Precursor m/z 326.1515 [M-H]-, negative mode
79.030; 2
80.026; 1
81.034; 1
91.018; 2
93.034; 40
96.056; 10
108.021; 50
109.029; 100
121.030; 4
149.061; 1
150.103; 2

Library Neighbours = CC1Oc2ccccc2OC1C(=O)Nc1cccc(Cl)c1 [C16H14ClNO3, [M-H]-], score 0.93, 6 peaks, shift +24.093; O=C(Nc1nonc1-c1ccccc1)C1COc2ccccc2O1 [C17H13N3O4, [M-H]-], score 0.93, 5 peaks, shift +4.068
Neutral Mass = 327.1583
Candidate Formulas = C18H21N3O3 (+1.5 ppm), C15H22FN3O4 (-2.0 ppm), C13H22ClN7O (+4.1 ppm), C18H21F4N (-6.8 ppm), C13H19F2N7O (-9.6 ppm); 36 CHNOPSFCl formulas within 10 ppm
Formula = C18H21N3O3
Smiles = Cc1cnn(CC2CC2)c1NC(=O)C1Oc2ccccc2OC1C
Instrument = Bruker timsTOF Pro 2
Collision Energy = 60 eV
Ccs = 179.8
